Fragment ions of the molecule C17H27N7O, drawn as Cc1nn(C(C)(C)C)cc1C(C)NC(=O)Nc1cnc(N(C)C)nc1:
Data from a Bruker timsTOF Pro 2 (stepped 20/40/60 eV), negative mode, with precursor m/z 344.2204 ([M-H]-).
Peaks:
121.052 (5) (C5H5N4-)
122.060 (79)
137.084 (100) (C6H9N4-)
344.221 (19) (C17H26N7O-)
Collision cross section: 199.5
